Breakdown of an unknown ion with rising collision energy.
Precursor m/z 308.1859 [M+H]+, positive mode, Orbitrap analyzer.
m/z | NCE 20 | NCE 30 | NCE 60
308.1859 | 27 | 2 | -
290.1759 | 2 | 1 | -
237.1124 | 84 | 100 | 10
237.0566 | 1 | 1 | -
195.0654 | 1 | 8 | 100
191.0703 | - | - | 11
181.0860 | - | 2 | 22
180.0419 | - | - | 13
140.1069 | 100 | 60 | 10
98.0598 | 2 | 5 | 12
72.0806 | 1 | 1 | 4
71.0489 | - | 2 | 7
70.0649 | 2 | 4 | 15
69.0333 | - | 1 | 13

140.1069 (C8H14NO+) rules the low-energy spectrum, and 195.0654 (C10H11O4+) rules the high-energy one.
Question: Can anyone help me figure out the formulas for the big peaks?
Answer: 237.1124 C13H17O4+, 195.0654 C10H11O4+, 191.0703 C11H11O3+, 181.0860 C10H13O3+, 180.0419 C9H8O4+, 140.1069 C8H14NO+, 98.0598 C5H8NO+, 70.0649 C4H8N+
Question: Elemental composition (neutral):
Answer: C17H25NO4
Question: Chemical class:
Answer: Organic oxygen compounds > Organooxygen compounds > Carbonyl compounds
Question: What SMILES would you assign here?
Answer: COc1cc(OC)c(C(=O)CCCN2CCCC2)c(OC)c1
Question: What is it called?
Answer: Buflomedil
